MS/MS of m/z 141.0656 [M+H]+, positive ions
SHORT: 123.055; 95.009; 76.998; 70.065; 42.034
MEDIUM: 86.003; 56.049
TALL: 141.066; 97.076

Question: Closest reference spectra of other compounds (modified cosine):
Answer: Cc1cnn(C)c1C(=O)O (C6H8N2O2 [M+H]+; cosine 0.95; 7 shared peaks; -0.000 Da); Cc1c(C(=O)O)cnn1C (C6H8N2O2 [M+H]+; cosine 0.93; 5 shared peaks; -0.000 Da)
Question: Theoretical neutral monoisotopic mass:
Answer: 140.0586
Question: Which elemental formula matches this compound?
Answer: C6H8N2O2
Question: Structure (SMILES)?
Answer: Cc1cc(C(=O)O)n(C)n1
Question: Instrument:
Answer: Orbitrap ID-X
Question: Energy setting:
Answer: NCE 20%
